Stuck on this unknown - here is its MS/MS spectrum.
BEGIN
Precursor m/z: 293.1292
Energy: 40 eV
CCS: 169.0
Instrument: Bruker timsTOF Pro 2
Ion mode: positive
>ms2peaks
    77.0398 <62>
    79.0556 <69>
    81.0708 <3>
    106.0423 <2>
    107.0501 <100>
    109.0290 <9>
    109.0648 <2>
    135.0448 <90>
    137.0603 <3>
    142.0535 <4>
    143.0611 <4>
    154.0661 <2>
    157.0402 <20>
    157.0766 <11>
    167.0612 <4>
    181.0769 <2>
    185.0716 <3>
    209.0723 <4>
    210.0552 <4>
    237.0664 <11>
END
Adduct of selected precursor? [M+H]+
Write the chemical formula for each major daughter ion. 237.0664 C14H9N2O2+, 157.0766 C10H9N2+, 157.0402 C9H5N2O+, 135.0448 C8H7O2+, 109.0290 C6H5O2+, 107.0501 C7H7O+, 79.0556 C6H7+, 77.0398 C6H5+
Can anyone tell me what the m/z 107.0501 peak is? C7H7O+
What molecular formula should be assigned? C18H16N2O2
Calculate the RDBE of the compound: 12
Substructure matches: amide; nitrile; benzene ring; furan
Give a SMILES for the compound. N#Cc1cccc2c1CCCN2C(=O)c1ccoc1C1CC1
